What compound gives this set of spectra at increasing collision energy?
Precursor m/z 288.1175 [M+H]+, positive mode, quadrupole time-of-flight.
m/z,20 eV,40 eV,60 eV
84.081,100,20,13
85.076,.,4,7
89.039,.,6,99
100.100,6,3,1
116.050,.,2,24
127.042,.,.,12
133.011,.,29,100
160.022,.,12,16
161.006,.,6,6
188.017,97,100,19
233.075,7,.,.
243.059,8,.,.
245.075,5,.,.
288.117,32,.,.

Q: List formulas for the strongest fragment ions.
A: 188.017 C10H6NOS+; 160.022 C9H6NS+; 84.081 C5H10N+
Q: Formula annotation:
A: C15H17N3OS
Q: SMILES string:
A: C(=O)(c1ncsc1-c1ccccc1)N1CC(N(C)C)C1
Q: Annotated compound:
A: N,N-dimethyl-1-(5-phenyl-1,3-thiazole-4-carbonyl)azetidin-3-amine
